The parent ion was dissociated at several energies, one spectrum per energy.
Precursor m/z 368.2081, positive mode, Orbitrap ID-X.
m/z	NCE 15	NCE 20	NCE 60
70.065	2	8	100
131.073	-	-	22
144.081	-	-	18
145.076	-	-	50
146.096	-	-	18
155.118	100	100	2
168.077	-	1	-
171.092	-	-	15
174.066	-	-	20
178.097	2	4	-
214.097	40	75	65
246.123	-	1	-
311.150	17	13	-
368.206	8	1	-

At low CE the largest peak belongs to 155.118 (C8H15N2O+); by high CE, 70.065 (C4H8N+) is largest.
1. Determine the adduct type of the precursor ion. [M+H]+
2. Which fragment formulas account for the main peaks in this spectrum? 311.150 C17H19N4O2+, 214.097 C12H12N3O+, 174.066 C9H8N3O+, 171.092 C11H11N2+, 155.118 C8H15N2O+, 70.065 C4H8N+
3. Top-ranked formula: C20H25N5O2
4. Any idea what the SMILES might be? c1cc(C)ccc1-n1nc(NC(=O)N2CCCC2C(=O)NC2CC2)cc1C
